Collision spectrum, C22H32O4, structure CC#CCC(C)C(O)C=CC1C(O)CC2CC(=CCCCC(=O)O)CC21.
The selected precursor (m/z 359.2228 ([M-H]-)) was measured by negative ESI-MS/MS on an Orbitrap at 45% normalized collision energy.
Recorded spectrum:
- tall (>30%): 59.013 [C2H3O2-], 231.138 [C15H19O2-]
- medium (5-30%): 41.003 [C2HO-], 43.018 [C2H3O-], 69.034 [C4H5O-], 71.013 [C3H3O2-], 83.050 [C5H7O-], 205.123 [C13H17O2-], 213.128 [C15H17O-], 233.117 [C14H17O3-], 249.149 [C15H21O3-], 253.195 [C19H25-], 297.185 [C20H25O2-], 323.201 [C22H27O2-], 341.211 [C22H29O3-], 359.221 [C22H31O4-]
